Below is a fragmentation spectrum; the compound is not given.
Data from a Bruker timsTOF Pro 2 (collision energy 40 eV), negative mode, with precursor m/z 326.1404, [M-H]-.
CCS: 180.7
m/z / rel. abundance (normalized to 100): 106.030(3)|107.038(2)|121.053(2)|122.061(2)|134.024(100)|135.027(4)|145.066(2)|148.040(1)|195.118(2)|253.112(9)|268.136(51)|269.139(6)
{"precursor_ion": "C19H20NO4-", "fragments": "268.136 C17H18NO2-, 253.112 C16H15NO2-, 134.024 C7H4NO2-", "formula": "C19H21NO4", "rdbe": "10", "smiles": "Cc1cc(C)cc(CC(=O)N(C)c2ccc(OCC(=O)O)cc2)c1", "name": "2-{4-[2-(3,5-dimethylphenyl)-N-methylacetamido]phenoxy}acetic acid"}
